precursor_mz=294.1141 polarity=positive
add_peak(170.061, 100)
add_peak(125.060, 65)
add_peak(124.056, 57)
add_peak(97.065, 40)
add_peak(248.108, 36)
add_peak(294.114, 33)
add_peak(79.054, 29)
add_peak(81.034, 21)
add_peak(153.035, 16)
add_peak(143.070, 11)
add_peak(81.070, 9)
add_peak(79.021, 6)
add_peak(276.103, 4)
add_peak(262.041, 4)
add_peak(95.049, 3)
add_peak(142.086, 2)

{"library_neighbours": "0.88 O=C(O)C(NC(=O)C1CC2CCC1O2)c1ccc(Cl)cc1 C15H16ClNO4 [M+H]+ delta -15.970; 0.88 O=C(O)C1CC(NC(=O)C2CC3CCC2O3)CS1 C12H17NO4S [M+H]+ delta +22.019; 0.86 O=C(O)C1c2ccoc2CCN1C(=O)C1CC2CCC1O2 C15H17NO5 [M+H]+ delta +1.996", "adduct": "[M+H]+", "candidate_formulas": "C8H16FN7O2S (-0.7 ppm), C15H16FNO4 (+1.7 ppm), C10H20ClN5OS (-3.0 ppm); 13 CHNOPSFCl formulas within 5 ppm", "formula": "C15H16FNO4", "fragments": "170.061 C8H9FNO2+; 125.060 C7H9O2+; 124.056 C7H7FN+", "groups": "carboxylic acid; amide; benzene ring; aryl fluoride", "smiles": "N(C(=O)C1CC2CCC1O2)C(C(=O)O)c1ccccc1F", "name": "2-(2-fluorophenyl)-2-({7-oxabicyclo[2.2.1]heptan-2-yl}formamido)acetic acid", "instrument": "Orbitrap ID-X", "collision_energy": "NCE 20"}
